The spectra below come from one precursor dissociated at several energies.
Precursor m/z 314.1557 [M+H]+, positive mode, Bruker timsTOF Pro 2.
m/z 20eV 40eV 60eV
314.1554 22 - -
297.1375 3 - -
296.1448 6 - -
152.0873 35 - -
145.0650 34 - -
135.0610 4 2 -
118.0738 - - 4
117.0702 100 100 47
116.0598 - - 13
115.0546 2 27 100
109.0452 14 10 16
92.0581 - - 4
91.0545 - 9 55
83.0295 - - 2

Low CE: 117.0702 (C9H9+) most intense. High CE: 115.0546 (C9H7+) most intense.
fragments	152.0873 C9H11FN+; 145.0650 C10H9O+; 117.0702 C9H9+; 115.0546 C9H7+; 109.0452 C7H6F+; 91.0545 C7H7+
formula	C19H20FNO2
smiles	O=C(NC(CO)Cc1ccc(F)cc1)C1(c2ccccc2)CC1
